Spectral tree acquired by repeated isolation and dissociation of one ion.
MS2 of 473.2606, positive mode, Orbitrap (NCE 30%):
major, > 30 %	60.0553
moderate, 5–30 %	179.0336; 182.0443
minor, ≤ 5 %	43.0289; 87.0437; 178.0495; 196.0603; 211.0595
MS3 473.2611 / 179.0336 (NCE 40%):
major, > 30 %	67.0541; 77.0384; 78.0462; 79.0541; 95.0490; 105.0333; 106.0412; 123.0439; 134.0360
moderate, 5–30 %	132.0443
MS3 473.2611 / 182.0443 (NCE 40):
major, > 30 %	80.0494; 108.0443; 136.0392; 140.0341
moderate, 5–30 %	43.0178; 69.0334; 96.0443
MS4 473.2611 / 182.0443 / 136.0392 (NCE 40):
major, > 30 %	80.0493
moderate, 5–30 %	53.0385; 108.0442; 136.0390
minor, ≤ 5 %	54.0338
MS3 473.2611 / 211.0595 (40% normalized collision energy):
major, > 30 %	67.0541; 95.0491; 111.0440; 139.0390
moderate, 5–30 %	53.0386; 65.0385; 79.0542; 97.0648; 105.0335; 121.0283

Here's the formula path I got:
C21H37N4O8+, minus C13H29N3O4 gives C8H8NO4+, minus CH2O2 gives C7H6NO2+
C21H37N4O8+, minus C11H26N4O3 gives C10H11O5+
ADDUCT: [M+H]+
FORMULA: C21H36N4O8
CLASS: Fatty acid esters
NAME: Laninamivir octanoate
SMILES: C1=C(C(=O)O)OC(C(OC)C(O)COC(=O)CCCCCCC)C(NC(C)=O)C1N=C(N)N
